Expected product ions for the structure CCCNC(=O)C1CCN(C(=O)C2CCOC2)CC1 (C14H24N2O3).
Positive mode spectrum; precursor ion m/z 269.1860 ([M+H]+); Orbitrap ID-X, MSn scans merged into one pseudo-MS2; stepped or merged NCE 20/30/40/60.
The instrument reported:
269.1860 100 C14H25N2O3+
171.1493 63 C9H19N2O+
112.0757 59 C6H10NO+
84.0808 47 C5H10N+
55.0542 22 C4H7+
251.1755 20 C14H23N2O2+
56.0495 18 C3H6N+
43.0543 8 C3H7+
